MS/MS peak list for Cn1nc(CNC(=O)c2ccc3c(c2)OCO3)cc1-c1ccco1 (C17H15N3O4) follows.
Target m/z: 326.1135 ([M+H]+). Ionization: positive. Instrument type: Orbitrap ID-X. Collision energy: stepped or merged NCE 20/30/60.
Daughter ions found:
326.1136 (126, C17H16N3O4+), 161.0709 (999, C9H9N2O+), 149.0233 (609, C8H5O3+), 139.0389 (34), 121.0282 (51, C7H5O2+), 120.0442 (28, C7H6NO+), 65.0383 (54, C5H5+)
